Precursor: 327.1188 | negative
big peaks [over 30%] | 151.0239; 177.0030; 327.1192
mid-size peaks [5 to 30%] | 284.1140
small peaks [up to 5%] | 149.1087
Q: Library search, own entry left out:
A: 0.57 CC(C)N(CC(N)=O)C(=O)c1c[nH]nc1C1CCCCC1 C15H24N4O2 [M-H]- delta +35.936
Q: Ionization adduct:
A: [M-H]-
Q: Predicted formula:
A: C13H15F3N6O
Q: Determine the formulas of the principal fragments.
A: 177.0030 C4F3N4O-, 151.0239 C3H2F3N4-, 149.1087 C9H13N2-
Q: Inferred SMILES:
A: O=C(Nc1nnc(C(F)(F)F)[nH]1)c1cc(C2CCCCC2)n[nH]1
Q: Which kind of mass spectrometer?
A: Bruker timsTOF Pro 2
Q: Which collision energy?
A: 20/40/60 eV combined
Q: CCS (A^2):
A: 176.6
